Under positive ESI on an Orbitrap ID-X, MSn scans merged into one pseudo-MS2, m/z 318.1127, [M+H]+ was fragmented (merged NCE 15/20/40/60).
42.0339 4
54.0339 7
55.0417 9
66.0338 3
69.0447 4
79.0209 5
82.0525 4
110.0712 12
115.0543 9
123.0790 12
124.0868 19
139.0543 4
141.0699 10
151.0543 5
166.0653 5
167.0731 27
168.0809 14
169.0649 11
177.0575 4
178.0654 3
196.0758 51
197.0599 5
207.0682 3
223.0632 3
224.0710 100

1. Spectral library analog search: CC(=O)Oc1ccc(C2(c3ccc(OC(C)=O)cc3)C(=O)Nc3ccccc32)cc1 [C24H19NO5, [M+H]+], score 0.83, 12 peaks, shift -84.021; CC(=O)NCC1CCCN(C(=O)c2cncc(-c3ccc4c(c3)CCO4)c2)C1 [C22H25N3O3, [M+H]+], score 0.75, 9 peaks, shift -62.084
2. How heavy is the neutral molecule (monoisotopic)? 317.1052
3. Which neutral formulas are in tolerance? C20H15NO3 (+0.7 ppm), C8H18F2N5O4P (-3.2 ppm), C10H21F2N3O2S2 (+3.5 ppm); 28 CHNOPSFCl formulas within 5 ppm
4. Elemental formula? C20H15NO3
5. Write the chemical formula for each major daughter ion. 224.0710 C14H10NO2+; 196.0758 C13H10NO+; 169.0649 C12H9O+; 168.0809 C12H10N+; 167.0731 C12H9N+
6. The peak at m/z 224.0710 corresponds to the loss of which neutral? C6H6O
7. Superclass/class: Organoheterocyclic compounds > Indoles and derivatives > Indolines
8. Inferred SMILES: O=C1Nc2ccccc2C1(c1ccc(O)cc1)c1ccc(O)cc1
9. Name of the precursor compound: Oxyphenisatin
